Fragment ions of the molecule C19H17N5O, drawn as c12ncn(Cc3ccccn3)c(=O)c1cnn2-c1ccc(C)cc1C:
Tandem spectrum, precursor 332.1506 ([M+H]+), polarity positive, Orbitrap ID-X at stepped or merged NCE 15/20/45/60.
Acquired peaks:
65.0382 13
92.0490 13
110.0596 52
214.0973 3
224.0816 2
332.1504 100
